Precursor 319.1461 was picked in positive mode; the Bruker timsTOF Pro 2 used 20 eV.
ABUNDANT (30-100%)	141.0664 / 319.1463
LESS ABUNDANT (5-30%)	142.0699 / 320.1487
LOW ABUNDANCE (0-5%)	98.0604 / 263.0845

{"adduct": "[M+H]+", "formula": "C17H19FN2O3", "smiles": "Cc1nc(C)c(C(=O)NC2CC(C)(C)Oc3cc(F)ccc32)o1", "name": "N-(7-fluoro-2,2-dimethyl-3,4-dihydro-2H-1-benzopyran-4-yl)-2,4-dimethyl-1,3-oxazole-5-carboxamide"}
